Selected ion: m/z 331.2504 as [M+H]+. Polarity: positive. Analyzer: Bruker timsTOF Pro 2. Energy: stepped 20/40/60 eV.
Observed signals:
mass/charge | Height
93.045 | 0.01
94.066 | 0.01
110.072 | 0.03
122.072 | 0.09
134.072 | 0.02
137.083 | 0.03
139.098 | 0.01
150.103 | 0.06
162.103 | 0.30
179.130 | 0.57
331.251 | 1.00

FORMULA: C19H30N4O
RDBE: 7
GROUPS: amide
NAME: N-[(4,5-dicyclopropyl-4H-1,2,4-triazol-3-yl)methyl]-2-(4,4-dimethylcyclohexyl)acetamide
SMILES: CC1(C)CCC(CC(=O)NCc2nnc(C3CC3)n2C2CC2)CC1
